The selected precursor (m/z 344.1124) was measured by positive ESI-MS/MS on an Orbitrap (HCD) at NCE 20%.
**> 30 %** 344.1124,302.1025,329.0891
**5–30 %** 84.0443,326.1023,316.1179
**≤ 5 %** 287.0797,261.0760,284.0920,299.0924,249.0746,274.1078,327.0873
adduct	[M+H]+
neutral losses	CH3 (a methyl radical) to 329.0891, H2O (water) to 326.1023, CO (carbon monoxide) to 316.1179
formula	C18H17NO6
class	Benzene and substituted derivatives
smiles	O=C(C)c1c(O)c(C)c(O)c2c1OC1=CC(=O)C(=C(C)N)C(=O)C12C
name	Usenamine A
reported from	Dolichousnea longissima
